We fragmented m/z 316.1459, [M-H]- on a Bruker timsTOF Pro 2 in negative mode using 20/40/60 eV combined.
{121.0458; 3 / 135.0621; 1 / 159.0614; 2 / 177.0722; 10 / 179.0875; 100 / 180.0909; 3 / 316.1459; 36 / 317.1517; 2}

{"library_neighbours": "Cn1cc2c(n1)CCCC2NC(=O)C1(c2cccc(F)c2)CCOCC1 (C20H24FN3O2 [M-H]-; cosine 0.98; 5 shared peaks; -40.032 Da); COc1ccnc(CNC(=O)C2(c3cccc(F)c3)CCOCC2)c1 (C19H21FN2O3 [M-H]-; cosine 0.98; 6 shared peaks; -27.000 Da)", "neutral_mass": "317.1540", "candidate_formulas": "C9H24FN5O4S (-0.4 ppm), C12H20F5N3O (+1.6 ppm), C17H20FN3O2 (-2.5 ppm), C15H19F4N3 (+5.3 ppm); 29 CHNOPSFCl formulas within 10 ppm", "formula": "C17H20FN3O2", "fragments": "179.0875 C11H12FO-; 177.0722 C11H10FO-; 121.0458 C8H6F-", "smiles": "CCn1cc(NC(=O)C2(c3cccc(F)c3)CCOCC2)cn1", "name": "N-(1-ethyl-1H-pyrazol-4-yl)-4-(3-fluorophenyl)oxane-4-carboxamide"}
